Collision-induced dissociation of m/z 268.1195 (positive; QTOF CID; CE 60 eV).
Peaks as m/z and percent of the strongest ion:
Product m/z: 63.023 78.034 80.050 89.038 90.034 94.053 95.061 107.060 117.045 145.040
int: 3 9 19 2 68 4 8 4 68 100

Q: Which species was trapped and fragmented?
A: [M+H]+
Q: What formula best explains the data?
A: C14H13N5O
Q: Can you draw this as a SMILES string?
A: O=C(c1cnn2ccccc12)N1CCc2nc[nH]c2C1
